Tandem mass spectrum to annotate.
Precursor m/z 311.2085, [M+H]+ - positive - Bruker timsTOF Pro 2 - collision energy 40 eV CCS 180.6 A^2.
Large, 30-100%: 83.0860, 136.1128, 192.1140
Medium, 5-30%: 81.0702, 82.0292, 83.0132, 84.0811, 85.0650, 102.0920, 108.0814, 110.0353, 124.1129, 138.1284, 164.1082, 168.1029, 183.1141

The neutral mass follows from [M+H]+ as 311.2085 - 1.0073 = 310.2012 Da.
Filtering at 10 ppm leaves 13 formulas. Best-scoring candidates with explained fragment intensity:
C15H26N4O3 +2.4 ppm, 100%
C13H23FN8 -5.6 ppm, 56%
C9H27N8O2P +5.7 ppm, 70%
C15H26F4N2 -6.4 ppm, 43%
C10H24F2N8O -9.3 ppm, 48%
In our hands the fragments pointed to C15H26N4O3: +2.4 ppm, RDBE 5.
Explaining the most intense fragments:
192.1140 C10H14N3O+, loss of C5H13NO2
110.0353 C4H4N3O+, loss of C11H23NO2
85.0650 C5H9O+, loss of C10H18N4O2
83.0860 C6H11+, loss of C9H16N4O3
83.0132 C4H3O2+, loss of C11H24N4O
82.0292 C4H4NO+, loss of C11H23N3O2
81.0702 C6H9+, loss of C9H18N4O3
Structure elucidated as n1nc(C(=O)NCC(C)(CO)CO)c(C)n1CC1CCCC1; its formula is C15H26N4O3.
